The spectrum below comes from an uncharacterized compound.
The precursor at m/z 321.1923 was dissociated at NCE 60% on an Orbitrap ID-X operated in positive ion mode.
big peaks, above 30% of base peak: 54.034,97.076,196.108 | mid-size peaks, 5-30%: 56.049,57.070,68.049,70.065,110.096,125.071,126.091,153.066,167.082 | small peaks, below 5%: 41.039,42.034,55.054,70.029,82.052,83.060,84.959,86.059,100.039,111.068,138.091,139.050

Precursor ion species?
[M+H]+
What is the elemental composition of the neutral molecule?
C16H24N4O3
Structure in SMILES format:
CCN1C(=O)C2CN(Cc3nc(C(C)(C)C)co3)CCN2C1=O
